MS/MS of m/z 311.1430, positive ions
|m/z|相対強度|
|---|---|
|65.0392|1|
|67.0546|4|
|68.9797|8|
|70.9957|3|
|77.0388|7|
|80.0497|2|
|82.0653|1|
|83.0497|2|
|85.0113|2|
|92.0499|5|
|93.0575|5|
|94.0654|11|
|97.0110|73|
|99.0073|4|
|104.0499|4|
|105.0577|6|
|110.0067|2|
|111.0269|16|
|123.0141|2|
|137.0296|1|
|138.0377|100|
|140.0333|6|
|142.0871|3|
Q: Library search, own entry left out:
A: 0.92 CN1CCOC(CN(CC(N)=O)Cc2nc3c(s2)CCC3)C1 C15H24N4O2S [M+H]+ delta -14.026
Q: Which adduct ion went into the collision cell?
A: [M+H]+
Q: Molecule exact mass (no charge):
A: 310.1351
Q: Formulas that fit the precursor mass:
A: C15H22N2O3S (+2.0 ppm), C14H27ClO3S (-3.9 ppm), C12H20F2N2O5 (+5.5 ppm), C14H25Cl2FN2 (-7.0 ppm), C15H25ClF2S (+7.6 ppm); 37 CHNOPSFCl formulas within 10 ppm
Q: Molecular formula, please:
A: C15H22N2O3S
Q: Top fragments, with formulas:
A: 138.0377 C7H8NS+, 94.0654 C6H8N+, 93.0575 C6H7N+
Q: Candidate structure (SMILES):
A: COC(=O)CN(Cc1nc2c(s1)CCC2)C1CCOCC1
Q: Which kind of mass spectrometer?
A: Bruker timsTOF Pro 2
Q: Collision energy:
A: 60 eV
Q: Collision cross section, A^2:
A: 173.5
